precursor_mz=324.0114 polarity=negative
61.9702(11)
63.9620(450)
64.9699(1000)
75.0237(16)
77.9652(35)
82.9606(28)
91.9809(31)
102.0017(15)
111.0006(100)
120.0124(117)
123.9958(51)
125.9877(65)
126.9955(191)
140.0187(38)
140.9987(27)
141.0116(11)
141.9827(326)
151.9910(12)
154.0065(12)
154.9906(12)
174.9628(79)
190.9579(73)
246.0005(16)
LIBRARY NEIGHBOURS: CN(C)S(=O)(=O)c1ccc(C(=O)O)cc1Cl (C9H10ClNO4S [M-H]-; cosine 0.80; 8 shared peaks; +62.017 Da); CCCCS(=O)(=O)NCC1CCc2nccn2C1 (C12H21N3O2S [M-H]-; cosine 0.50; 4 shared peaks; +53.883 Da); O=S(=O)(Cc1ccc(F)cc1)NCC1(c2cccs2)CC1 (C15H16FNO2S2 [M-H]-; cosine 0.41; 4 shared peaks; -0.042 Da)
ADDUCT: [M-H]-
CANDIDATE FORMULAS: C11H13ClFNO5S (-0.1 ppm), C9H15ClF3NO2S2 (+0.6 ppm), C12H6ClF2N5O2 (+2.7 ppm), C12H8F5NO2S (-2.8 ppm), C7H14F2NO7PS (-3.0 ppm); 45 CHNOPSFCl formulas within 5 ppm
FORMULA: C11H13ClFNO5S
PRECURSOR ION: C11H12ClFNO5S-
FRAGMENTS: 141.9827 C6H3ClO2-; 64.9699 HO2S-; 63.9620 O2S-
SMILES: COc1c(C(=O)O)cc(Cl)cc1S(=O)(=O)NCCCF
INSTRUMENT: Orbitrap ID-X
COLLISION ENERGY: 60% (normalized)
